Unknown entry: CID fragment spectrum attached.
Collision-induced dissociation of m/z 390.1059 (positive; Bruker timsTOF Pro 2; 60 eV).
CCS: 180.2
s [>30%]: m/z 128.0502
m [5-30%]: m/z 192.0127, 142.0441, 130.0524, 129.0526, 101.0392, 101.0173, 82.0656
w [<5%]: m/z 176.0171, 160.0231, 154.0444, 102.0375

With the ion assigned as [M+H]+, the free molecule has mass 390.1059 - 1.0073 = 389.0986.
156 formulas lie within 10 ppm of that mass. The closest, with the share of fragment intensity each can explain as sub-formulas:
C15H13F2N9S +0.9 ppm, 100%
C14H20FN5O3S2 -1.4 ppm, 100%
C11H18F3N5O5S +1.4 ppm, 100%
C17H19N5O2S2 +1.6 ppm, 100%
Fragment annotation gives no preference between C17H19N5O2S2 and C15H13F2N9S; C17H19N5O2S2 is the formula (+1.6 ppm, RDBE 11).
Working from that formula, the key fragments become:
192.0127 C9H6NO2S+, loss of C8H14N4S
176.0171 C9H6NOS+, loss of C8H14N4OS
154.0444 C6H8N3S+, loss of C11H12N2O2S
142.0441 C5H8N3S+, loss of C12H12N2O2S
128.0502 C9H6N+, loss of C8H14N4O2S2
102.0375 C4H8NS+, loss of C13H12N4O2S
101.0173 C3H5N2S+, loss of C14H15N3O2S
82.0656 C5H8N+, loss of C12H12N4O2S2
Substructure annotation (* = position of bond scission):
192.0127 *S(=O)(=O)c1cccc2cccnc12
128.0502 *c1cccc2cccnc12
101.0173 *c1nc(C)ns1
Note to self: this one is Cc1nsc(N2CCCN(S(=O)(=O)c3cccc4cccnc34)CC2)n1, C17H19N5O2S2.
